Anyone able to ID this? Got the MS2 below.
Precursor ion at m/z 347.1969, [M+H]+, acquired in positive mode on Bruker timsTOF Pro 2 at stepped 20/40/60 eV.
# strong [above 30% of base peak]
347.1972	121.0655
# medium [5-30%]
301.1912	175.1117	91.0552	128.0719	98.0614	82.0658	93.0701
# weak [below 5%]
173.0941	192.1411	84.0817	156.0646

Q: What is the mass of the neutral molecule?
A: 346.1893
Q: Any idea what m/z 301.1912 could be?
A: C18H25N2O2+
Q: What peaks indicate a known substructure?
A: 84.0817 = tetrahydropyridinium (piperidine type)
Q: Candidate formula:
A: C19H26N2O4
Q: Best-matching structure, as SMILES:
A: COc1ccccc1C1(CNC(=O)C2CCC(C(=O)O)NC2)CCC1
